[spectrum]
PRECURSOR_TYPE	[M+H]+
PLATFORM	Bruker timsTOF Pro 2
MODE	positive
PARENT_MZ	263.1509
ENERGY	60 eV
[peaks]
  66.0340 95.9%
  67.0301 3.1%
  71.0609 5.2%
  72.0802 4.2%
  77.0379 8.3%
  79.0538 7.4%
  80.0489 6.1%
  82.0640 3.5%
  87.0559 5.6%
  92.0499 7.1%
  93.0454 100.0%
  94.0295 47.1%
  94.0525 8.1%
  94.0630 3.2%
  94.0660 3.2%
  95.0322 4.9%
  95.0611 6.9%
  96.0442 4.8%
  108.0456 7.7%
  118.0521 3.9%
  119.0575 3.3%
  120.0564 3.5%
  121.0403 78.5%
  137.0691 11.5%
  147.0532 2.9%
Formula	C13H18N4O2
Smiles	CCCC1C(=O)NCCN1C(=O)c1cncnc1C
